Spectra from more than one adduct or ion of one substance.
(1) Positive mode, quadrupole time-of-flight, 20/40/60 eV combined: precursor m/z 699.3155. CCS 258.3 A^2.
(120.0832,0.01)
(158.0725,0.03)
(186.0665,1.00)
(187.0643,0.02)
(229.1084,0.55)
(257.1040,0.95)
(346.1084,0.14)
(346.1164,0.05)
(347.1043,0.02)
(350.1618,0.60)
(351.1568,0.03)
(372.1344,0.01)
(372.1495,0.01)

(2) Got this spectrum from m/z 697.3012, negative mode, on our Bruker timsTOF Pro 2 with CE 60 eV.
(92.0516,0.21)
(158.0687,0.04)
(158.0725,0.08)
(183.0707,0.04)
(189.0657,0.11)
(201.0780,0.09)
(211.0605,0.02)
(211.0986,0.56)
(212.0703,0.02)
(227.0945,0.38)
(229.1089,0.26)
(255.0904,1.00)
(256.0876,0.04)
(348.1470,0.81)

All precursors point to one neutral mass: 349.1541 from 699.3155 as [2M+H]+; 349.1542 from 697.3012 as [2M-H]-.
Predicted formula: C19H19N5O2
Fragment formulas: from the [2M-H]- precursor, 348.1470 C19H18N5O2-; 255.0904 C13H11N4O2-; 229.1089 C12H13N4O-; 227.0945 C12H11N4O-; 211.0986 C12H11N4-
Assigned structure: Cc1nc(-c2cccc(C(=O)NC(C)C(=O)Nc3ccccc3)c2)n[nH]1
Chemical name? 2-{[3-(5-methyl-1H-1,2,4-triazol-3-yl)phenyl]formamido}-N-phenylpropanamide
